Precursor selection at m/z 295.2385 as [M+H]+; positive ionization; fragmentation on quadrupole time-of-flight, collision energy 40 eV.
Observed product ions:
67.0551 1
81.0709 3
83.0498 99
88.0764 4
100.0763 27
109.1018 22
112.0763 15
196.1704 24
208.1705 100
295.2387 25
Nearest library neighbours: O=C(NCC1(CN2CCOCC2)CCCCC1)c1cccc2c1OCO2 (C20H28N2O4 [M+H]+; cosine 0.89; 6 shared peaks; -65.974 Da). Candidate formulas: C10H30N8S (-0.6 ppm), C17H30N2O2 (+1.7 ppm), C14H31FN2O3 (-2.2 ppm); 6 CHNOPSFCl formulas within 10 ppm. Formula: C17H30N2O2. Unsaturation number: 4. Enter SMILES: CC1(C(=O)NCC2(CN3CCOCC3)CCCCC2)CC1. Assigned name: 1-methyl-N-({1-[(morpholin-4-yl)methyl]cyclohexyl}methyl)cyclopropane-1-carboxamide.
